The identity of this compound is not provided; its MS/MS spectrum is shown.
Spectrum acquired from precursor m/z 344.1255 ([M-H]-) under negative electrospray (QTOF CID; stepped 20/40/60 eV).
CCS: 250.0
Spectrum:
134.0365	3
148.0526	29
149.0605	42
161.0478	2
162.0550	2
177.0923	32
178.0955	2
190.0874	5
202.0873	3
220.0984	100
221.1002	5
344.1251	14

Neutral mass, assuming [M-H]-: 344.1255 + 1.0073 = 345.1328 Da.
Accurate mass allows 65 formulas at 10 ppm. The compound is C17H19N3O5 (+0.9 ppm, 10 rings plus double bonds).
With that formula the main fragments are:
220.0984 C12H14NO3-, loss of C5H4N2O2
190.0874 C11H12NO2-, loss of C6H6N2O3
177.0923 C11H13O2-, loss of C6H5N3O3
149.0605 C9H9O2-, loss of C8H9N3O3
148.0526 C7H6N3O-, loss of C10H12O4
Fragment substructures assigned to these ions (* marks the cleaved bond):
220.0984 *NC(=O)C1COc2c(cccc2OCC)C1
177.0923 *C1COc2c(cccc2OCC)C1
Annotation: CCOc1cccc2c1OCC(C(=O)Nc1ccn(CC(=O)O)n1)C2, C17H19N3O5
